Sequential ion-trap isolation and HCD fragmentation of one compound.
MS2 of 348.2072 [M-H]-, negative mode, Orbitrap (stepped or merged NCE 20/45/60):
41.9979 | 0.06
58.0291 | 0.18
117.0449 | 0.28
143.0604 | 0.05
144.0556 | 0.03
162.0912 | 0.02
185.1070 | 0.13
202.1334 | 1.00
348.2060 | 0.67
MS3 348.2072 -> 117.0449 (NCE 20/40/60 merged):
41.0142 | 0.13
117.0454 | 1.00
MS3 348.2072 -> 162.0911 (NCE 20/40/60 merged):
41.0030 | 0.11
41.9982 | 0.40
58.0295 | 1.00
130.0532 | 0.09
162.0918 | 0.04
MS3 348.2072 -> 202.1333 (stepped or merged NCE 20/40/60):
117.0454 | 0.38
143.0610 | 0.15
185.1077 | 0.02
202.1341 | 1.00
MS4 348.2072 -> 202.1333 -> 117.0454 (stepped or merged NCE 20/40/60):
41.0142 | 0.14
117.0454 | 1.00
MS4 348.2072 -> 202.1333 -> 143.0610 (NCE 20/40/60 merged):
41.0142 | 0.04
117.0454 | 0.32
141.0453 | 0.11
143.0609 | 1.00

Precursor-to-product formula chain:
C22H26N3O- -(C15H21NO)-> C7H5N2-
What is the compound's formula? C22H27N3O
Structure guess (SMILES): CC(C)CC(NC(=O)CCCc1ccccc1)c1nc2ccccc2[nH]1
